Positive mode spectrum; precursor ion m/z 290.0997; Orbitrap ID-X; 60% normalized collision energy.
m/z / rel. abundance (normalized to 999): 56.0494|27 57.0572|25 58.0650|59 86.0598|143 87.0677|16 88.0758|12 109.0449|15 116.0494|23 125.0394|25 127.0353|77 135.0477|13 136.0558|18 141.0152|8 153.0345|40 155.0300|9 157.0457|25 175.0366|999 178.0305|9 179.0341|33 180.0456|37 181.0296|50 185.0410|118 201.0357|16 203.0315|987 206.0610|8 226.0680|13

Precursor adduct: [M+H]+. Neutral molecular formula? C13H14F3NO3. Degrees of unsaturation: 6. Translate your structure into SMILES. O=C(O)c1ccc(CN2CCOCC2)c(C(F)(F)F)c1.
